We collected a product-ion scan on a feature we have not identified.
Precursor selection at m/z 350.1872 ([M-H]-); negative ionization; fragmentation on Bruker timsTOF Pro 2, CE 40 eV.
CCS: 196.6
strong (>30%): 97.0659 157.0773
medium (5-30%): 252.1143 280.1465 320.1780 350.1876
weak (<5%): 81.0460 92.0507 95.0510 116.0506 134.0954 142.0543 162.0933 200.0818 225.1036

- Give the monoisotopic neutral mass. 351.1947
- Which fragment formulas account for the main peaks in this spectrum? 320.1780 C20H22N3O-, 280.1465 C17H18N3O-, 252.1143 C15H14N3O-, 162.0933 C10H12NO-, 157.0773 C10H9N2-, 142.0543 C9H6N2-, 97.0659 C6H9O-, 95.0510 C6H7O-
- Deduce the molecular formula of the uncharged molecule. C21H25N3O2
- Notes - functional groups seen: amide, benzene ring, pyrazole
- Structure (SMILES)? Cc1ccn(-c2ccc(C(=O)NC3C4CCOC4C34CCCC4)cc2)n1
